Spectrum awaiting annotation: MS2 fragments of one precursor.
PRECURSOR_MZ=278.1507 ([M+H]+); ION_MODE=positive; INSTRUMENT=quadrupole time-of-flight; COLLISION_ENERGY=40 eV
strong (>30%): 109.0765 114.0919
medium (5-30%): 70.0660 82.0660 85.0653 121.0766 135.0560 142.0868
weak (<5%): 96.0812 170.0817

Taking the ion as [M+H]+, the neutral mass is 278.1507 - 1.0073 = 277.1434 Da.
Filtering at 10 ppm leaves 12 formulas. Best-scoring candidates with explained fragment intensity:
C11H20FN3O4 -1.3 ppm, 88%
C14H19N3O3 +2.8 ppm, 94%
C8H20N7O2P +6.5 ppm, 90%
C11H23N3O3S -9.3 ppm, 88%
Fragment-based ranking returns C14H19N3O3; error = +2.8 ppm, RDBE = 7.
Here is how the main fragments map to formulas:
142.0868 C7H12NO2+, loss of C7H8N2O
135.0560 C7H7N2O+, loss of C7H13NO2
114.0919 C6H12NO+, loss of C8H8N2O2
109.0765 C6H9N2+, loss of C8H11NO3
85.0653 C5H9O+, loss of C9H11N3O2
82.0660 C5H8N+, loss of C9H12N2O3
70.0660 C4H8N+, loss of C10H12N2O3
Assign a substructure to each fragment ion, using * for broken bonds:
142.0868 *CN1CCCCC(O)C1=O
135.0560 *C(=O)Nc1cccnc1C
109.0765 *Nc1cccnc1C
85.0653 *CCCCC(*)O
Spectrum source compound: Cc1ncccc1NC(=O)CN1CCCCC(O)C1=O, C14H19N3O3.
